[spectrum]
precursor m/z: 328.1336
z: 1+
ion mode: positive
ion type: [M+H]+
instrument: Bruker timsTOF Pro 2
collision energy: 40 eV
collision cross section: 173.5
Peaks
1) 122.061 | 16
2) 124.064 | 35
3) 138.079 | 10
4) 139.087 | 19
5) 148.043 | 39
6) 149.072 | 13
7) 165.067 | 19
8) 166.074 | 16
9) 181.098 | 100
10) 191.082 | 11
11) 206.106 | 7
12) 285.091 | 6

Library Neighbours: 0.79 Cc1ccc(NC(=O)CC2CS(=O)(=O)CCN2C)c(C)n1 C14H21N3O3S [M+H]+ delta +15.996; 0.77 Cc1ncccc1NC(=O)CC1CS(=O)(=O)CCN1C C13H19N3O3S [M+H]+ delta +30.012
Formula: C14H21N3O4S
Groups: amide, sulfone, methoxy, tertiary amine, pyridine
Smiles: COc1ccc(NC(=O)CC2CS(=O)(=O)CCN2C)c(C)n1
